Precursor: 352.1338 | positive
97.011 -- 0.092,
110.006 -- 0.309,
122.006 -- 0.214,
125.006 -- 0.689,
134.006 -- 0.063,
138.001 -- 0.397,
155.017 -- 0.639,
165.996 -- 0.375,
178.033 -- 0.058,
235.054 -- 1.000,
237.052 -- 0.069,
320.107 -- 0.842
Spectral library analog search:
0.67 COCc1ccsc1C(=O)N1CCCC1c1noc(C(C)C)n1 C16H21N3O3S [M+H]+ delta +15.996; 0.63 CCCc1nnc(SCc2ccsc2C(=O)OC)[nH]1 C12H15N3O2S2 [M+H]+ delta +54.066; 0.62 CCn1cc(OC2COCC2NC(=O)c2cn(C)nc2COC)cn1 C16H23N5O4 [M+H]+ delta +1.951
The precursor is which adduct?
[M+H]+
Composition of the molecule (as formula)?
C16H21N3O4S
Count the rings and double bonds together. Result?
8
Can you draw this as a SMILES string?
COCc1ccsc1C(=O)N1CCOCC1c1nnc(C(C)C)o1
Which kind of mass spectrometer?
Bruker timsTOF Pro 2
Collision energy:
stepped 20/40/60 eV
CCS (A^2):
178.2
